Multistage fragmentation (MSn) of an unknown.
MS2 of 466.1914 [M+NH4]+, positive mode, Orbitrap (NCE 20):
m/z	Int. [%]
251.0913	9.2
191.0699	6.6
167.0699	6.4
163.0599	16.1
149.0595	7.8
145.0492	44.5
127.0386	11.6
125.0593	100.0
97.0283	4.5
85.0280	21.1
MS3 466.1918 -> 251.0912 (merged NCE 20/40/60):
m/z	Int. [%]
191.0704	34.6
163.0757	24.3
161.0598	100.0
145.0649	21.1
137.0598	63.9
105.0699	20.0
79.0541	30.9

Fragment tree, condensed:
C19H32NO12+ -(C6H17NO7)-> C13H15O5+
1. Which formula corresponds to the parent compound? C19H28O12
2. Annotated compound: Orcinol gentiobioside
3. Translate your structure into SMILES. C1(CO)OC(OCC2OC(Oc3cc(C)cc(O)c3)C(O)C(O)C2O)C(O)C(O)C1O
